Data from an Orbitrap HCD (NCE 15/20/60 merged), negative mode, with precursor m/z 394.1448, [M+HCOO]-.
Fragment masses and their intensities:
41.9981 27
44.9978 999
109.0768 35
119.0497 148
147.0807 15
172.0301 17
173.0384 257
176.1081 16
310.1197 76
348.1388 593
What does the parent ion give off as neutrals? CH2O2 (formic acid from the adduct) to 348.1388. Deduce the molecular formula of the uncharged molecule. C17H23N3O3S. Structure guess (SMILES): Cc1nn(C)c(C)c1S(=O)(=O)N1CCC(c2ccc(O)cc2)CC1.
